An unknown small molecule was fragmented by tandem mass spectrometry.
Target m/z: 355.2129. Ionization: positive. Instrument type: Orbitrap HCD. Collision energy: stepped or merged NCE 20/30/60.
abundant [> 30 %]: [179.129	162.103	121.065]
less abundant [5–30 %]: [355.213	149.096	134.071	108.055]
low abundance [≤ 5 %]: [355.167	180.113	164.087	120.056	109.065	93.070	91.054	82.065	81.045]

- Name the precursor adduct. [M+H]+
- Any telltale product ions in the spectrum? 91.054 = benzyl/tropylium
- Give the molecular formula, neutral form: C20H26N4O2
- Which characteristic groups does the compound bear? amide; methoxy; benzene ring; piperidine
- SMILES: CCC(C(=O)NC1CCCN(c2cccnn2)C1)c1ccc(OC)cc1
